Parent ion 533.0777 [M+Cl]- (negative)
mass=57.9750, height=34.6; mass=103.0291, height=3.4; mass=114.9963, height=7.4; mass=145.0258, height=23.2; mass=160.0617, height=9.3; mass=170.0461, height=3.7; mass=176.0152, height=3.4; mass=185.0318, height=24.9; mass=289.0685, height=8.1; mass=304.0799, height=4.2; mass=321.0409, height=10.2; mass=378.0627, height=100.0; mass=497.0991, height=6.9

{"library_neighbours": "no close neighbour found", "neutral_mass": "498.1086", "formula": "C23H17F3N6O2S", "smiles": "O=C(CSc1nnc(-c2ccncc2)n1-c1cccc(C(F)(F)F)c1)NC(=O)Nc1ccccc1", "name": "N-phenyl-N'-[({5-(4-pyridinyl)-4-[3-(trifluoromethyl)phenyl]-4H-1,2,4-triazol-3-yl}sulfanyl)acetyl]urea", "instrument": "Orbitrap ID-X", "collision_energy": "stepped or merged NCE 15/20/60"}
